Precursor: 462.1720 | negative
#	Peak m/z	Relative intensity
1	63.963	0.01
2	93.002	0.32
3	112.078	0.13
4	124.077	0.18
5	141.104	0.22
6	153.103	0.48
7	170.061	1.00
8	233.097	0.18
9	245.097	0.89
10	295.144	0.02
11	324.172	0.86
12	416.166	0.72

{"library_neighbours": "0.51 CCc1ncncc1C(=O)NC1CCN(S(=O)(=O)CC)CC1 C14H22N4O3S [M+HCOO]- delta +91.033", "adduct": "[M+HCOO]-", "candidate_formulas": "C14H24F5N7S (+0.9 ppm), C21H27N3O4S (+3.8 ppm), C15H32NO10P (-6.2 ppm); 125 CHNOPSFCl formulas within 10 ppm", "formula": "C21H27N3O4S", "smiles": "CCS(=O)(=O)N1CCC(NC(=O)CCNC(=O)c2ccc3ccccc3c2)CC1", "instrument": "Bruker timsTOF Pro 2", "collision_energy": "40 eV", "ccs": "200.3"}
